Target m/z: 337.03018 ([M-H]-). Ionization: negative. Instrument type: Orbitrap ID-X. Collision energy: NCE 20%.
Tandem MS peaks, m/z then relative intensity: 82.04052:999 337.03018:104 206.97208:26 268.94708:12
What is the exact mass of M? 338.0378
Molecular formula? C13H15BrN4O2
How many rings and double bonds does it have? 8
Functional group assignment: amide, methoxy, benzene ring, aryl bromide
Identify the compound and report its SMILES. COc1cc(Br)cc(C(=O)NCCn2cnnc2C)c1
